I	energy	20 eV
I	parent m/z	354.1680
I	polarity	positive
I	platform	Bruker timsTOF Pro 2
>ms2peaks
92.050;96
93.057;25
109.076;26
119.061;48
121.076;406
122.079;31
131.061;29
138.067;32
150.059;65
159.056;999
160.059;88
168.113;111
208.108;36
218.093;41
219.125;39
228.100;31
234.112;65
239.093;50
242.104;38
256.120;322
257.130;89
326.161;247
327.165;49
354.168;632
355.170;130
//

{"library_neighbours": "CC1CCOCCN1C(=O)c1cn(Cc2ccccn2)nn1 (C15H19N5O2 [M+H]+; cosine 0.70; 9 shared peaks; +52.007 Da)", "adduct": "[M+H]+", "formula": "C17H19N7O2", "precursor_ion": "C17H20N7O2+", "name": "N-{1-[(oxolan-2-yl)methyl]-1H-pyrazol-4-yl}-1-[(pyridin-2-yl)methyl]-1H-1,2,3-triazole-4-carboxamide", "smiles": "O=C(Nc1cnn(CC2CCCO2)c1)c1cn(Cc2ccccn2)nn1"}
